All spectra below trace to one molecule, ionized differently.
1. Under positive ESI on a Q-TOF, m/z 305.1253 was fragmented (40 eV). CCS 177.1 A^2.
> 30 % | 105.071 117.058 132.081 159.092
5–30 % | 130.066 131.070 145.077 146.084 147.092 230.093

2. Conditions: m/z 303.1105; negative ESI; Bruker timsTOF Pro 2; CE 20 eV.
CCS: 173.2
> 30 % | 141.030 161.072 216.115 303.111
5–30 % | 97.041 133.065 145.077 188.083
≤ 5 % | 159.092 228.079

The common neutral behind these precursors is 304.1180 from 305.1253 as [M+H]+, 304.1178 from 303.1105 as [M-H]-.
Molecular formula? C14H16N4O4. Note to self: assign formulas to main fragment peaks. from the [M+H]+ precursor, 230.093 C12H12N3O2+, 105.071 C8H9+. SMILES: Cc1ccc(C)c(-n2cnc(=O)n2CC(=O)NCC(=O)O)c1.
